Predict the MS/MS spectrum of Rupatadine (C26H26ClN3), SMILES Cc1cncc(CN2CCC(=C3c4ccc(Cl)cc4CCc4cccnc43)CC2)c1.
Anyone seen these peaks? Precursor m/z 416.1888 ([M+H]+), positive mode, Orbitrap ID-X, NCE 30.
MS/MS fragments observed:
309.115 [64%] <C19H18ClN2+>,
294.104 [31%] <C19H17ClN+>,
282.104 [100%] <C18H17ClN+>,
259.135 [54%] <C19H17N+>,
258.127 [4%] <C19H16N+>,
135.091 [31%] <C8H11N2+>,
108.080 [60%] <C7H10N+>,
106.065 [23%] <C7H8N+>
